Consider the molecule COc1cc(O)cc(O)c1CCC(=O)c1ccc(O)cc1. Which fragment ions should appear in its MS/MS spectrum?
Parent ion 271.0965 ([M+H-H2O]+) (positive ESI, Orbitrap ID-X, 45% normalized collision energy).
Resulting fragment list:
mz_array = [153.0542, 119.0487, 131.0487, 107.0487, 91.0538];
intensity_array = [100, 75, 62, 33, 11];
